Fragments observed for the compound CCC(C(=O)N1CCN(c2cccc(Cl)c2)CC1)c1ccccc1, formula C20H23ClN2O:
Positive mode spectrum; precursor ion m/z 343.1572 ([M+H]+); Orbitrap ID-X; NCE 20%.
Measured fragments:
**TALL, 30-100%** 119.085, 197.084, 343.157
**MEDIUM, 5-30%** 91.054
**SHORT, 0-5%** 195.068
